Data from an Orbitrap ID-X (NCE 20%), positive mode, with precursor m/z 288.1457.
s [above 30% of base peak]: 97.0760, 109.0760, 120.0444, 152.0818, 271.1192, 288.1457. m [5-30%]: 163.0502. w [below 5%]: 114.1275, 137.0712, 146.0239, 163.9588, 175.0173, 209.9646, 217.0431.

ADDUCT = [M+H]+
NEUTRAL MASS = 287.1382
PRECURSOR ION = C14H18N5O2+
FRAGMENTS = 271.1192 C14H15N4O2+; 152.0818 C7H10N3O+; 120.0444 C7H6NO+; 109.0760 C6H9N2+; 97.0760 C5H9N2+
NEUTRAL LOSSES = H3N (ammonia) to 271.1192
FORMULA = C14H17N5O2
RDBE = 9
GROUPS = amide; urea; benzene ring; pyrazole
SMILES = Cc1cc(CNC(=O)Nc2ccc(C(N)=O)cc2)n(C)n1
